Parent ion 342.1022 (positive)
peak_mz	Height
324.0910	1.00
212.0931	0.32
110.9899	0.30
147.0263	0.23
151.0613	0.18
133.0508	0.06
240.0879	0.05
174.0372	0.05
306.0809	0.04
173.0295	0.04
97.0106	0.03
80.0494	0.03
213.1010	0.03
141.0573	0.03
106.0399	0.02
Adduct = [M+H]+
Neutral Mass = 341.0946
Formula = C16H15N5O2S
Fragments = 324.0910 C16H14N5OS+; 212.0931 C11H10N5+; 147.0263 C9H7S+
Groups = alcohol, furan, thiophene, imidazole, pyrimidine
Smiles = Cn1cnc2c(NCC(O)c3ccc(-c4cccs4)o3)ncnc21
Instrument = Orbitrap ID-X, MSn scans merged into one pseudo-MS2
Collision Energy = NCE 15/20/40/60 merged
